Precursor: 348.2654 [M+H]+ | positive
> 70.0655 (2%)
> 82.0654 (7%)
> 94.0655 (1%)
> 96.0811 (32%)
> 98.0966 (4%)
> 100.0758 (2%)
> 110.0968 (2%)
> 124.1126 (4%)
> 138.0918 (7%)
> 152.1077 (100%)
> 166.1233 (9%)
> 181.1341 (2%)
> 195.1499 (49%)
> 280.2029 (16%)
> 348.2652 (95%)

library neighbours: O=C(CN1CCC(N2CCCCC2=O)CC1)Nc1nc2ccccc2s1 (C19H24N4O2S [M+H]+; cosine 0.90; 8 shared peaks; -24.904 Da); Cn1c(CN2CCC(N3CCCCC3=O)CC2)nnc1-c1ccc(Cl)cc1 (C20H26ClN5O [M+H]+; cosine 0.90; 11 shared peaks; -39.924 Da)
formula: C20H33N3O2
groups: amide; lactam; tertiary amine; piperidine
smiles: CC(C1CC1)N(C(=O)CN1CCC(N2CCCCC2=O)CC1)C1CC1
name: N-cyclopropyl-N-(1-cyclopropylethyl)-2-{2-oxo-[1,4'-bipiperidin]-1'-yl}acetamide
instrument: Bruker timsTOF Pro 2
collision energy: stepped 20/40/60 eV
ccs: 191.6
